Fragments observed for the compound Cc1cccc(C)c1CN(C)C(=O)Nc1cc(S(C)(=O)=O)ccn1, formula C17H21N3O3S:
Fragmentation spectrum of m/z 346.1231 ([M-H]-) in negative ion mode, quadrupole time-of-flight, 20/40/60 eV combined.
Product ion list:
strong (>30%): 346.123 171.023
medium (5-30%): 273.070 303.116 209.107 133.042 92.038 156.000 107.064
weak (<5%): 226.028 119.024 78.034 225.101 91.030 78.987
CCS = 188.3
